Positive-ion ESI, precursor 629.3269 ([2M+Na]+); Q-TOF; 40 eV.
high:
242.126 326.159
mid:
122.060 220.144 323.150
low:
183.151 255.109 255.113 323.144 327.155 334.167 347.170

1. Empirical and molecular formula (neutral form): C15H21N5O2
2. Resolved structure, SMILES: Cc1noc(C2CN(C(=O)c3ccc(C)n3C)CCN2C)n1
3. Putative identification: 4-(1,5-dimethyl-1H-pyrrole-2-carbonyl)-1-methyl-2-(3-methyl-1,2,4-oxadiazol-5-yl)piperazine
